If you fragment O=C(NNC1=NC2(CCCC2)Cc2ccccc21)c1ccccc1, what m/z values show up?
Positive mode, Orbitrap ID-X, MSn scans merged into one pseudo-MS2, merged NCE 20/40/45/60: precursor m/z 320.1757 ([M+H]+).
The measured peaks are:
**DOMINANT, >30%** 105.0333 320.1756
**INTERMEDIATE, 5-30%** 51.0229 77.0384 95.0490 165.0698 182.0964 302.1652
